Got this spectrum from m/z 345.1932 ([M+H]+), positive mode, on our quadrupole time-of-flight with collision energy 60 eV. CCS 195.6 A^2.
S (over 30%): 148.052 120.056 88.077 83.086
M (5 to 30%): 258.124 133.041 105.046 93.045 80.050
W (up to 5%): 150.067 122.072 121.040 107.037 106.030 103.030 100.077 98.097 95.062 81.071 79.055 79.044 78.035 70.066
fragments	258.124 C14H16N3O2+; 148.052 C7H6N3O+; 133.041 C7H5N2O+; 120.056 C6H6N3+; 105.046 C6H5N2+; 93.045 C5H5N2+; 88.077 C4H10NO+; 83.086 C6H11+
formula	C18H24N4O3
smiles	O=c1[nH]cc(CN2CCOCC2)cc1-c1noc(C2CCCCC2)n1
